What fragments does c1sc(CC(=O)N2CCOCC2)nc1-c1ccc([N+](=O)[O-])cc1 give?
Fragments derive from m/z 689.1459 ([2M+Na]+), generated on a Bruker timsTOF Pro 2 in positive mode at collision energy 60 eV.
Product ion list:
+++ (> 30 %): 356.0674 [C15H15N3NaO4S+]. ++ (5–30 %): 209.0319.
CCS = 241.9
